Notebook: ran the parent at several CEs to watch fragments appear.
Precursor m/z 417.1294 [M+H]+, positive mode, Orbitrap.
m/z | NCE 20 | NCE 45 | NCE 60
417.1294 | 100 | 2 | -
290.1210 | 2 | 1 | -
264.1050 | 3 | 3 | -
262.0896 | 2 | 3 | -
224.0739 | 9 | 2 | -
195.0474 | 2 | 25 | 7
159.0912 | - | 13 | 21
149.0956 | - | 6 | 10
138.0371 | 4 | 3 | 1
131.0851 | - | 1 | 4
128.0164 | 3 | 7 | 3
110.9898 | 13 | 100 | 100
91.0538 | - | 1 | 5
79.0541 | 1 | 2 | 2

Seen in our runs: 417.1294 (C21H25N2O3S2+) tops the low-energy scan, 110.9898 (C5H3OS+) tops the high-energy scan.
FRAGMENTS	195.0474 C10H11O2S+; 110.9898 C5H3OS+
FORMULA	C21H24N2O3S2
SMILES	C(=O)(NC1CC2CC1CN2S(=O)(=O)c1ccc2c(c1)CCCC2)c1cccs1
